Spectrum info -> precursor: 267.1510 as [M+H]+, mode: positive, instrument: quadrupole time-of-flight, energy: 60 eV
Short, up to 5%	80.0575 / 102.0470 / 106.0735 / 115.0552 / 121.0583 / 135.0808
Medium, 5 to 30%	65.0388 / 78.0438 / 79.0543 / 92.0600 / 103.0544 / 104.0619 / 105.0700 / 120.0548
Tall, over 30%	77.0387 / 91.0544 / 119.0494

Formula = C14H19FN2O2
Smiles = COCc1ccc(CN2CC(F)CC2C(N)=O)cc1
